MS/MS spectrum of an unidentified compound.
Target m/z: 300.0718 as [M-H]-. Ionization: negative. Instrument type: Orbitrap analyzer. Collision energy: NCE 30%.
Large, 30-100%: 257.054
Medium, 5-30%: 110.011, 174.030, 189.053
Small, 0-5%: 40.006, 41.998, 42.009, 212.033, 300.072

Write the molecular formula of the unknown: C11H10F3N5O2. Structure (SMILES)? C(=O)(Nc1nn[nH]n1)C(OC)c1ccccc1C(F)(F)F.
